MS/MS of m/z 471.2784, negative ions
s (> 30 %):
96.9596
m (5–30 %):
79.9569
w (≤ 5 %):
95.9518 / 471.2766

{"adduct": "[M-H]-", "formula": "C25H44O6S", "precursor_ion": "C25H43O6S-", "fragments": "96.9596 HO4S-; 79.9569 O3S-", "smiles": "CCC1C(O)C2C3CCC(C(C)CCOS(=O)(=O)O)C3(C)CCC2C2(C)CCC(O)CC12", "instrument": "Orbitrap ID-X", "collision_energy": "NCE 75%"}
